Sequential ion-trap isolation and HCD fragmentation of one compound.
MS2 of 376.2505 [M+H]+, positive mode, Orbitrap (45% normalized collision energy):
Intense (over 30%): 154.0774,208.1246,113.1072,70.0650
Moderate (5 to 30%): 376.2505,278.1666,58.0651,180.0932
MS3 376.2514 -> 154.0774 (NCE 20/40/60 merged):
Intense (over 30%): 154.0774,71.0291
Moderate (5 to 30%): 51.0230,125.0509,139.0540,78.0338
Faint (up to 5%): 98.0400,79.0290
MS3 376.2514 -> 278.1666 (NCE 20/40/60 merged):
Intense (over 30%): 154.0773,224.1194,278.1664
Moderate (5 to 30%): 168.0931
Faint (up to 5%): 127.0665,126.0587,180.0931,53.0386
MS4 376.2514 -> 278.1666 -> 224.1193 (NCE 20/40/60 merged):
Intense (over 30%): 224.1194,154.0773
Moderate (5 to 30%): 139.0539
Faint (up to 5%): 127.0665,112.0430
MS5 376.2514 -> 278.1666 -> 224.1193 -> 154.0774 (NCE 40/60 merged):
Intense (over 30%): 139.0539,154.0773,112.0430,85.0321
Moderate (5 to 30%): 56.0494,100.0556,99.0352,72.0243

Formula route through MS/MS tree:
C20H31FN5O+ -(C13H22N2O)-> C7H9FN3+
C20H31FN5O+ -(C5H10N2)-> C15H21FN3O+ -(C4H6)-> C11H15FN3O+ -(C4H6O)-> C7H9FN3+
FORMULA: C20H30FN5O
SMILES: c1(N2CCC(OCC#CCN3CCN(C)CC3)CC2)ncnc(CC)c1F
